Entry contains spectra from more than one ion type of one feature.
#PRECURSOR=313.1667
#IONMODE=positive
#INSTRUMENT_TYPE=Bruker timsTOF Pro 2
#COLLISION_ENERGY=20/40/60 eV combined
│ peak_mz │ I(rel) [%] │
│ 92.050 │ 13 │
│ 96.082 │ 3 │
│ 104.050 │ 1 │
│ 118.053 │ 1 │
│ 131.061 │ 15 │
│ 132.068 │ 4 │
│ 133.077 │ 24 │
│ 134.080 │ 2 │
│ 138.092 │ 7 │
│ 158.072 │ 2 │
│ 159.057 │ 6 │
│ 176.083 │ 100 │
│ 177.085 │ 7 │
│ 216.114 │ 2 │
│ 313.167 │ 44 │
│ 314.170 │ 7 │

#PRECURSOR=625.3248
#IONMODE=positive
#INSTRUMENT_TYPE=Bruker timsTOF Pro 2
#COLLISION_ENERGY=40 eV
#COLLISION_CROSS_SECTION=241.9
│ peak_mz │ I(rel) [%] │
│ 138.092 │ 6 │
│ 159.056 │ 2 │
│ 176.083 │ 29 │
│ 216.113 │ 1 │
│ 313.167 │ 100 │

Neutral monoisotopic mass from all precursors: 312.1594 from 313.1667 as [M+H]+; 312.1588 from 625.3248 as [2M+H]+.
1. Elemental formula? C17H20N4O2
2. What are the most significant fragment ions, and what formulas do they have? from the [2M+H]+ precursor, 313.167 C17H21N4O2+; 176.083 C9H10N3O+; 138.092 C8H12NO+
3. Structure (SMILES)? Cc1noc(C)c1C(C)(C)NC(=O)c1ccc2c(c1)ncn2C
4. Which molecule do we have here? N-[2-(3,5-dimethyl-1,2-oxazol-4-yl)propan-2-yl]-1-methyl-1H-1,3-benzodiazole-5-carboxamide
